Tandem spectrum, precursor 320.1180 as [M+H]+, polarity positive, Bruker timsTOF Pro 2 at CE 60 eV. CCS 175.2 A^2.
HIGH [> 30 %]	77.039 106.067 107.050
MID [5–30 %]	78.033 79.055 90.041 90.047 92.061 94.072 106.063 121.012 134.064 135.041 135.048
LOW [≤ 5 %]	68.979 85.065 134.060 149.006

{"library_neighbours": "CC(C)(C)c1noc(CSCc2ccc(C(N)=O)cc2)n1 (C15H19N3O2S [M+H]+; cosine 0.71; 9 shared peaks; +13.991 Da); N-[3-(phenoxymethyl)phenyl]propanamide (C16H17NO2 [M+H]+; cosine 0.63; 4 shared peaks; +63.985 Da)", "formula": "C14H17N5O2S", "diagnostic_ions": "77.039 = phenyl", "rdbe": "9", "smiles": "NC(=O)c1ccc(CSc2nnnn2C2CCOCC2)cc1"}
